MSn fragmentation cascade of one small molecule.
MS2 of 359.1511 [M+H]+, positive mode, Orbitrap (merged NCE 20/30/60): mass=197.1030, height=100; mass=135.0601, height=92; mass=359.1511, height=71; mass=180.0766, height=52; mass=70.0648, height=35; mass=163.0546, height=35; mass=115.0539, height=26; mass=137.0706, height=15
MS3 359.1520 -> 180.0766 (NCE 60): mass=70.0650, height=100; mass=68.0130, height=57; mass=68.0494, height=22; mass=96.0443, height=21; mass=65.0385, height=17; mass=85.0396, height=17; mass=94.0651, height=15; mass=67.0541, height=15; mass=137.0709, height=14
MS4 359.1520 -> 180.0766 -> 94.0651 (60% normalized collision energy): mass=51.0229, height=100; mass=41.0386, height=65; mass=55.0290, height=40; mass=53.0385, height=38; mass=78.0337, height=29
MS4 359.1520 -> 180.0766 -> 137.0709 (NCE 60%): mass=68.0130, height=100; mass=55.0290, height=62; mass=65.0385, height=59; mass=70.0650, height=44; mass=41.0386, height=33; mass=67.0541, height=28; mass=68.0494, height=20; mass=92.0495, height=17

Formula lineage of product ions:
C18H20FN4O3+ -(C10H10FNO)-> C8H10N3O2+ -(C2H2N2O2)-> C6H8N+
C18H20FN4O3+ -(C10H10FNO)-> C8H10N3O2+ -(CHNO)-> C7H9N2O+
What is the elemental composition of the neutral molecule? C18H19FN4O3
Resolved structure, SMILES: O=C(CC=Cc1ccccc1F)NC1CCN(c2cc(=O)[nH]c(=O)[nH]2)C1
Record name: N-[(3S)-1-(2,6-dioxo-1,2,3,6-tetrahydropyrimidin-4-yl)pyrrolidin-3-yl]-4-(2-fluorophenyl)but-3-enamide
